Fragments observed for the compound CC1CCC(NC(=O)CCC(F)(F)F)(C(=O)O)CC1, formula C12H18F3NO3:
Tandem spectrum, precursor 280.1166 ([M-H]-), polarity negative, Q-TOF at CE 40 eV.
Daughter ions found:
30-100%: 156.103. 5-30%: 79.007 / 99.013. 0-5%: 174.091 / 176.109.
CCS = 163.1
